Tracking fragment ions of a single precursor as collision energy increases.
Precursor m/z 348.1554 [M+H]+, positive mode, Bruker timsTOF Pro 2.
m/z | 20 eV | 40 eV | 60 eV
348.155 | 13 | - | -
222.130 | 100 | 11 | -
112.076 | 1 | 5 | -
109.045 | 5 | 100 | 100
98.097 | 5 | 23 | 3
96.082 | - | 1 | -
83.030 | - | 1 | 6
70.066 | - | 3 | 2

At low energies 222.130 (C13H17FNO+) dominates the spectrum; 109.045 (C7H6F+) does so at high energies.
fragments: 222.130 C13H17FNO+, 109.045 C7H6F+, 98.097 C6H12N+
formula: C18H22FN3OS
smiles: c1(F)ccccc1COC1CCN(Cc2nnc(C3CC3)s2)CC1
name: 1-[(5-cyclopropyl-1,3,4-thiadiazol-2-yl)methyl]-4-[(2-fluorophenyl)methoxy]piperidine
